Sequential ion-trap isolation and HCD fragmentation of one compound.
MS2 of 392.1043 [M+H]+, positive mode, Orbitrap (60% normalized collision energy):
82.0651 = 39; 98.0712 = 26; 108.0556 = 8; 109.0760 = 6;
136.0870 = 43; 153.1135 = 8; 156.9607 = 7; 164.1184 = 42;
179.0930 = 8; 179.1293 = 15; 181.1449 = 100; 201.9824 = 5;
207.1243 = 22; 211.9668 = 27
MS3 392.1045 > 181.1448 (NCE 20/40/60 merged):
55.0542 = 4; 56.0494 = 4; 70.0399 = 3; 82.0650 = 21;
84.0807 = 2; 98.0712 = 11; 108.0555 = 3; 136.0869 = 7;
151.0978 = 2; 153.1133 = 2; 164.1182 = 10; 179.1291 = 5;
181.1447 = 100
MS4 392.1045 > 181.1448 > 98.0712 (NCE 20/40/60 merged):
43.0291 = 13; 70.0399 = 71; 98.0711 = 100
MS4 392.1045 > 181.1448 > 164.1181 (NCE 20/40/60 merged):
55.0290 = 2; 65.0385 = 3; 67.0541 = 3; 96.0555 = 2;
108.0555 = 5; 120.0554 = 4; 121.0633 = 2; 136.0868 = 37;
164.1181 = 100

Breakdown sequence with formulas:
C18H20Cl2N5O+ -(C9H3Cl2NO)-> C9H17N4+ -(C5H9N)-> C4H8N3+
C18H20Cl2N5O+ -(C9H3Cl2NO)-> C9H17N4+ -(H3N)-> C9H14N3+
formula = C18H19Cl2N5O
smiles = CCn1cnnc1C1CCN(C(=O)c2cc3c(Cl)c(Cl)ccc3[nH]2)CC1
name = 4,5-dichloro-2-[4-(4-ethyl-4H-1,2,4-triazol-3-yl)piperidine-1-carbonyl]-1H-indole
